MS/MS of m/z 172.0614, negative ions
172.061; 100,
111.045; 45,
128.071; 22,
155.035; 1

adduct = [M-H]-
candidate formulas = C7H11NO4 (-0.8 ppm)
formula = C7H11NO4
smiles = C(=O)(O)C1CCC(N)(C(=O)O)C1
name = trans-ACPD
instrument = Orbitrap ID-X
collision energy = 20% (normalized)
